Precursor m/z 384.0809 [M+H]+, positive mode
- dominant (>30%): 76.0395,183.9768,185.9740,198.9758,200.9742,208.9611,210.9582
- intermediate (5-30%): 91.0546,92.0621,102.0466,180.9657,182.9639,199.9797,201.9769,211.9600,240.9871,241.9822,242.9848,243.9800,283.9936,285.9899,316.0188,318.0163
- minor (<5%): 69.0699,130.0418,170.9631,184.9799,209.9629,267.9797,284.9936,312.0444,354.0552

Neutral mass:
383.0732
Proposed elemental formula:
C17H22BrNO4
Major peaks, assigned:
283.9936 C11H11BrNO3+, 208.9611 C9H6BrO+, 198.9758 C8H8BrO+, 183.9768 C7H7BrN+, 76.0395 C2H6NO2+
Which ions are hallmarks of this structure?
91.0546 = benzyl/tropylium
Q: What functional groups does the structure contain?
ester; amide; methoxy; benzene ring; aryl bromide
What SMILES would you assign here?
COC(=O)CC(NC(=O)COC1CCCC1)c1cccc(Br)c1
Instrument:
Bruker timsTOF Pro 2
Energy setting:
stepped 20/40/60 eV
Collision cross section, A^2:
183.9
